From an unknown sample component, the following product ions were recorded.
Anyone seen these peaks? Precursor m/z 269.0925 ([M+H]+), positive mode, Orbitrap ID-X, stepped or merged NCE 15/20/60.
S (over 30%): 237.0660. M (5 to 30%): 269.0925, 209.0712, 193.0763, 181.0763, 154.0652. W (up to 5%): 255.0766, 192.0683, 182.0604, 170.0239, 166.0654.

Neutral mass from [M+H]+: 269.0925 - 1.0073 = 268.0852 Da.
Got 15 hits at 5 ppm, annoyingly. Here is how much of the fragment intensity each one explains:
C7H14ClFN6O2 +0.5 ppm, 63%
C15H12N2O3 +1.6 ppm, 100%
C7H13F5N2O3 +2.2 ppm, 67%
C12H16ClF3O +3.9 ppm, 56%
C7H16N4O5S +4.0 ppm, 56%
The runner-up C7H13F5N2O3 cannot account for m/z 181.0763, which C15H12N2O3 explains as C12H9N2+.
Top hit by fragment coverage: C15H12N2O3 [+1.6 ppm, RDBE 11]
Fragments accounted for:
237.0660 C14H9N2O2+, loss of methanol (CH4O)
209.0712 C13H9N2O+, loss of C2H4O2
193.0763 C13H9N2+, loss of C2H4O3
192.0683 C13H8N2+, loss of C2H5O3
181.0763 C12H9N2+, loss of C3H4O3
Annotation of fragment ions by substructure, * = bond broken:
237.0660 *C(=O)c1[nH]c(=O)c2ccccc2c1-c1ccc[nH]1
209.0712 *c1[nH]c(=O)c2ccccc2c1-c1ccc[nH]1
Best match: COC(=O)c1[nH]c(=O)c2ccccc2c1-c1ccc[nH]1 [C15H12N2O3]
